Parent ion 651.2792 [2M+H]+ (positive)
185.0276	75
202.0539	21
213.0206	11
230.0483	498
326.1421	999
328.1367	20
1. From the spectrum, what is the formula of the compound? C16H23NO4S
2. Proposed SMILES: CS(=O)(=O)c1ccc(OCC(=O)NC2CCCCCC2)cc1
3. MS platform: Bruker timsTOF Pro 2
4. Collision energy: 40 eV
5. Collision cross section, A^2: 252.8
